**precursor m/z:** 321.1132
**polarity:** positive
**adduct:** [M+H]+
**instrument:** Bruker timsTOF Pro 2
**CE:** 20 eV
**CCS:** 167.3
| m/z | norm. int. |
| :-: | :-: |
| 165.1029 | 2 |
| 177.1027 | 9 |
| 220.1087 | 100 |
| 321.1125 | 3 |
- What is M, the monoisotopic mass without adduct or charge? 320.1055
- Formula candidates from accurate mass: C13H22ClN2O3P (+0.8 ppm), C13H16N6O2S (+1.2 ppm), C13H21FN2O2S2 (+9.6 ppm); 63 CHNOPSFCl formulas within 10 ppm
- Which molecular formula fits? C13H16N6O2S
- For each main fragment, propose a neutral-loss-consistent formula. 220.1087 C11H14N3O2+, 177.1027 C10H13N2O+
- Sum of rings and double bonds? 9
- Structure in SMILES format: O=C(NCc1cccnc1N1CCOCC1)Nc1nncs1
